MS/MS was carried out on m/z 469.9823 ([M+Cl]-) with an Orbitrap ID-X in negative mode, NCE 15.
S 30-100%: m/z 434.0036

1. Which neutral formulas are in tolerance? C17H19Cl2NO4S2 (-0.8 ppm), C15H13Cl2F2N5O2S (-1.4 ppm), C13H14N3O10PS (-2.0 ppm), C13H7Cl2F4N9 (-2.0 ppm); 153 CHNOPSFCl formulas within 5 ppm
2. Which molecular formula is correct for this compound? C17H19Cl2NO4S2
3. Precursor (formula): C17H19Cl3NO4S2-
4. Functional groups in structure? methoxy, sulfonamide, thioether, benzene ring, aryl chloride
5. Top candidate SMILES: COc1ccc(S(=O)(=O)NCCSCc2ccc(Cl)cc2Cl)cc1OC
